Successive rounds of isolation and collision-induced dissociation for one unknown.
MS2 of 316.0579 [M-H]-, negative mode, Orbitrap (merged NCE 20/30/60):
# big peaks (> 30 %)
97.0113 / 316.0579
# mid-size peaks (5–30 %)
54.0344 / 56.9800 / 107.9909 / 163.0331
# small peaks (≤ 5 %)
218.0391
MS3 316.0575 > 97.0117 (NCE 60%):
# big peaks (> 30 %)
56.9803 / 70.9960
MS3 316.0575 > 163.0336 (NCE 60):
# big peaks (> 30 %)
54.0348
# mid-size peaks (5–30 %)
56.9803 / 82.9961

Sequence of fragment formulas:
C15H14N3OS2- -(C10H9N3OS)-> C5H5S-
C15H14N3OS2- -(C7H7NOS)-> C8H7N2S-
1. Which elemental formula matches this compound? C15H15N3OS2
2. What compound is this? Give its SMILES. Cc1csc(C(=O)NCc2cc(-c3cccs3)nn2C)c1
